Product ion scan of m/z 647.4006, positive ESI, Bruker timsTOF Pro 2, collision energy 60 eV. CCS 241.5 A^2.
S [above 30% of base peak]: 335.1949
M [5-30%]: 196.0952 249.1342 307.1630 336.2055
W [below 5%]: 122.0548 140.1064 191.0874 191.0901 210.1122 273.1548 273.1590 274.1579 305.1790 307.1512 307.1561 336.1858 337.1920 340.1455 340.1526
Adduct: [2M+Na]+. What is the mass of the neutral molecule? 312.2049. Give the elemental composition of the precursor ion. C32H56N4NaO8+. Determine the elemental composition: C16H28N2O4. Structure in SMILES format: O=C(N1CCCC(OCCO)C1)C1(N2CCOCC2)CCC1.
